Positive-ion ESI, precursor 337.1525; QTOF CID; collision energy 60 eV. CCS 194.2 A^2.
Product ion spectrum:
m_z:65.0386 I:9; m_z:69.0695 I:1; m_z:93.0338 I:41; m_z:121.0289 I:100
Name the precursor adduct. [M+Na]+
Provide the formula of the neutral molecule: C18H22N2O3
Annotation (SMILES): O(c1ccc(C(=O)N(C)Cc2cc(C)on2)cc1)C1CCCC1
Best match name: 4-(cyclopentyloxy)-N-methyl-N-[(5-methyl-1,2-oxazol-3-yl)methyl]benzamide
